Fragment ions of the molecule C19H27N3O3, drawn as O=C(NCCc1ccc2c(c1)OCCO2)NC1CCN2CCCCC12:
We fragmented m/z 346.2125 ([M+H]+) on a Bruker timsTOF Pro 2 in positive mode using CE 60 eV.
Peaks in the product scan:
strong (>30%): 124.1130 [C8H14N+] 96.0813 [C6H10N+]
medium (5-30%): 141.1395 [C8H17N2+] 122.0972 [C8H12N+] 91.0549 [C7H7+] 139.0873 [C7H11N2O+] 163.0762 [C10H11O2+]
weak (<5%): 167.1183 [C9H15N2O+] 82.0653 [C5H8N+] 83.0730 [C5H9N+]
